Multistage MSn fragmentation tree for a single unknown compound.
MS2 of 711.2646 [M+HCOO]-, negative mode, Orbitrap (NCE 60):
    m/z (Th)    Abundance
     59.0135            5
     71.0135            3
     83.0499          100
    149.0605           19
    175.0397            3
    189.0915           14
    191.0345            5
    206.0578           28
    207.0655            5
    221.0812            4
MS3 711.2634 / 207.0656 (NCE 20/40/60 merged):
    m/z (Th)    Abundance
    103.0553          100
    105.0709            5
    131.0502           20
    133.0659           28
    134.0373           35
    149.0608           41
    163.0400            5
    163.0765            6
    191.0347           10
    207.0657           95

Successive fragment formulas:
C37H43O14-, minus C26H32O10 gives C11H11O4-
Based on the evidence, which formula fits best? C36H42O12. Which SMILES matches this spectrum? COc1ccc(C=CC(=O)OCC2OC(OC(CCc3ccc(O)cc3)CC(=O)CCc3ccc(O)cc3)C(O)C(O)C2O)cc1OC.
